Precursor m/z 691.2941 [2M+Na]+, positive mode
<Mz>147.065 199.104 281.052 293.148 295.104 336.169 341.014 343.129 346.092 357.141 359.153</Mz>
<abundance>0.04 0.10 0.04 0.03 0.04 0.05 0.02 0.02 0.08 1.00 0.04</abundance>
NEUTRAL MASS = 334.1529
FORMULA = C17H22N2O5
PRECURSOR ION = C34H44N4NaO10+
NAME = 1-[2-(8-methoxy-2,3,4,5-tetrahydro-1,4-benzoxazepine-4-carbonyl)morpholin-4-yl]ethan-1-one
SMILES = COc1ccc2c(c1)OCCN(C(=O)C1CN(C(C)=O)CCO1)C2
INSTRUMENT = Bruker timsTOF Pro 2
COLLISION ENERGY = 40 eV
CCS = 238.1
